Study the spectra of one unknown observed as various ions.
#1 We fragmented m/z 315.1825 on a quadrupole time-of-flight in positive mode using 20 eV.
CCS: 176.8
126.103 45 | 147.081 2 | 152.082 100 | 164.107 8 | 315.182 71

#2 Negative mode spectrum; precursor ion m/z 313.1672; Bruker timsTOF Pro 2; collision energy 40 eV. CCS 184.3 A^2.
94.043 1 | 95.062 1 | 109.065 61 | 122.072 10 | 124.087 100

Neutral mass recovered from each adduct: 314.1752 from 315.1825 as [M+H]+; 314.1745 from 313.1672 as [M-H]-.
{"formula": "C17H22N4O2", "fragments": "from the [M+H]+ precursor, 164.107 C10H14NO+, 152.082 C7H10N3O+, 126.103 C6H12N3+", "smiles": "CCc1cc(NC(=O)NC2CCOC2c2ccccc2)n(C)n1", "name": "3-(3-ethyl-1-methyl-1H-pyrazol-5-yl)-1-(2-phenyloxolan-3-yl)urea"}
